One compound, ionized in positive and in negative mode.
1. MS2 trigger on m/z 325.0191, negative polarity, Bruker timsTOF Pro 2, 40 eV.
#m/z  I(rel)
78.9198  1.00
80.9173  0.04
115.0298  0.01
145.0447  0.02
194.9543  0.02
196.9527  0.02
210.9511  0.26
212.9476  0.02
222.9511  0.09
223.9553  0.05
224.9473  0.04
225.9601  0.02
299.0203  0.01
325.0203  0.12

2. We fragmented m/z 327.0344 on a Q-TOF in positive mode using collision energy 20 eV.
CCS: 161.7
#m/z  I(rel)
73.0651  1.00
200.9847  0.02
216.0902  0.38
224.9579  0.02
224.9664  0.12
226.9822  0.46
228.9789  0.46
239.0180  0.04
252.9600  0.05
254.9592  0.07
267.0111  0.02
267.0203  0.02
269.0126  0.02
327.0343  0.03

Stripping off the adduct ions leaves 326.0264 from 325.0191 as [M-H]-, 326.0271 from 327.0344 as [M+H]+.
Formula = C13H15BrN2O3
Fragments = from the [M+H]+ precursor, 252.9600 C9H6BrN2O2+; 226.9822 C8H8BrN2O+; 224.9664 C8H6BrN2O+; 216.0902 C12H12N2O2+; 73.0651 C4H9O+
Smiles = COC(CC)C(=O)N1CC(=O)Nc2ccc(Br)cc21
Name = 6-bromo-4-(2-methoxybutanoyl)-1,2,3,4-tetrahydroquinoxalin-2-one
